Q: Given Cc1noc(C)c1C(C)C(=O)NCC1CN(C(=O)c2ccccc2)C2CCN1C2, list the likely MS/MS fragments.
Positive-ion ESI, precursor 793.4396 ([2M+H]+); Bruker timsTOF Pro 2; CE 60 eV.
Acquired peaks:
70.0649	3
105.0329	7
105.0383	4
191.1171	5
229.1339	20
230.1290	2
275.1886	3
328.1637	4
329.1611	2
397.2234	100
